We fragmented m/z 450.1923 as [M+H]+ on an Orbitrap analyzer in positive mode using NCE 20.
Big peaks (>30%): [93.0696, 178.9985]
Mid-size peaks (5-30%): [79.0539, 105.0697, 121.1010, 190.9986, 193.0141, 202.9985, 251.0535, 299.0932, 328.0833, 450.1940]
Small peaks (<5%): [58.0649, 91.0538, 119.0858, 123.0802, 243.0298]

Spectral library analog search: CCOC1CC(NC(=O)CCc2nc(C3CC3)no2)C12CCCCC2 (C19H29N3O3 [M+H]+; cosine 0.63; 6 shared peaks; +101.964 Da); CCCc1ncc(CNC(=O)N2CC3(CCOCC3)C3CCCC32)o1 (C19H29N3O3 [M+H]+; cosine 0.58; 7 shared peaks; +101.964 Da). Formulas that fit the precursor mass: C18H25FN9O2P (-0.6 ppm), C27H31NOS2 (+0.7 ppm), C18H31F4NO5S (-2.0 ppm); 87 CHNOPSFCl formulas within 5 ppm. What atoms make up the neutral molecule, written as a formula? C27H31NOS2. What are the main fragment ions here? 328.0833 C18H18NOS2+, 178.9985 C9H7S2+, 93.0696 C7H9+. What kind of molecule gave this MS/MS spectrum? Organoheterocyclic compounds / Bi- and oligothiophenes. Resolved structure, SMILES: CCN(CC=CC#CC(C)(C)C)Cc1cccc(OCc2cc(-c3ccsc3)cs2)c1.
